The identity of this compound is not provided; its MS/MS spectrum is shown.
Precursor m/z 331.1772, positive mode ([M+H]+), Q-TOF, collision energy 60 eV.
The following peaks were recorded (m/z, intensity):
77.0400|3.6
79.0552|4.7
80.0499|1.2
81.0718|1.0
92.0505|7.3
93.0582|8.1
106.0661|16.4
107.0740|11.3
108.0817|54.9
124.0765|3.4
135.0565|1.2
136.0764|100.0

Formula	C17H22N4O3
Smiles	C(=O)(NCc1ccc(C)n(C)c1=O)c1n[nH]c2c1CC(C)OC2C
